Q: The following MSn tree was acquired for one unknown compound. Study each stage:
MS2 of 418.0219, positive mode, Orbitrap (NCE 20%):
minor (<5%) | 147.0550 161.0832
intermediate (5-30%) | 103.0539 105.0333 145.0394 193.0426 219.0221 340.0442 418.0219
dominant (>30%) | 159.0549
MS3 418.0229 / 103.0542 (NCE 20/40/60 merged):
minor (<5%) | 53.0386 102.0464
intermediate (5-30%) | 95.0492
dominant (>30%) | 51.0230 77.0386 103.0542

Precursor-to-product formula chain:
C18H17BrN3O2S+, minus C10H10BrN3O2S gives C8H7+
Question: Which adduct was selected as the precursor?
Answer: [M+H]+
Question: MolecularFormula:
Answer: C18H16BrN3O2S
Question: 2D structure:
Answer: Cc1cc(Br)cc(C)c1NC(=O)Cn1nc(-c2ccccc2)oc1=S
